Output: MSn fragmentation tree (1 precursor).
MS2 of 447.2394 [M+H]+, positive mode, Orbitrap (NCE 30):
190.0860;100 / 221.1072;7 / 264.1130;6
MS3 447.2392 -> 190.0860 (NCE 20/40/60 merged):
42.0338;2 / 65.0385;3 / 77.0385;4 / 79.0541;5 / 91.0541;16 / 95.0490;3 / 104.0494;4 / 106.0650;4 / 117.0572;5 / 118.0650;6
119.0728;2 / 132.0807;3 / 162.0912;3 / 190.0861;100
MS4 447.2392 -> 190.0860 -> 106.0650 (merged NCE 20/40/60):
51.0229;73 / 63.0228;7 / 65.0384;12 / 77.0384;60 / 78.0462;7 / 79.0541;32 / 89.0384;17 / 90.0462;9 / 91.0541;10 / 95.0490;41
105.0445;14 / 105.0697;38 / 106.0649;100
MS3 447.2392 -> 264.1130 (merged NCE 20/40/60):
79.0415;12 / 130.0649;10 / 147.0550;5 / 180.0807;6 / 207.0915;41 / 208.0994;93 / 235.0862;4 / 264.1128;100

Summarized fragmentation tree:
C26H31N4O3+ -(C15H19N3O)-> C11H12NO2+ -(C4H4O2)-> C7H8N+
C26H31N4O3+ -(C10H17NO2)-> C16H14N3O+
Neutral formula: C26H30N4O3. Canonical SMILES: Cc1nc2ccccc2c(=O)n1CC1CCN(C(=O)c2ccc(N3CCOCC3)cc2)CC1.
